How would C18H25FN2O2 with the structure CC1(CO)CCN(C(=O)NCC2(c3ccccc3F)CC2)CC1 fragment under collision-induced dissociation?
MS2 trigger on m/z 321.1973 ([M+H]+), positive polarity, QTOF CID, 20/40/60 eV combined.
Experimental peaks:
83.086 110 C6H11+
96.081 143 C6H10N+
109.045 228 C7H6F+
112.112 321 C7H14N+
130.123 999 C7H16NO+
156.102 936 C8H14NO2+
166.103 119 C10H13FN+
321.198 755 C18H26FN2O2+
Collision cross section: 175.2
